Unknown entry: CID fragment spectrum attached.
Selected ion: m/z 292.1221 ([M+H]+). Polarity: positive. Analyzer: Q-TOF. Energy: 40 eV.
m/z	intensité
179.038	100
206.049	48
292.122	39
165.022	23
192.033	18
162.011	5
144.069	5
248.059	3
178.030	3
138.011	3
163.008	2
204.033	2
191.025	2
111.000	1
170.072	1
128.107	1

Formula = C15H18ClN3O
Groups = aniline nitrogen, benzene ring, morpholine, pyrimidine, aryl chloride
Smiles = CC(C)C1CN(c2ncnc3cc(Cl)ccc23)CCO1
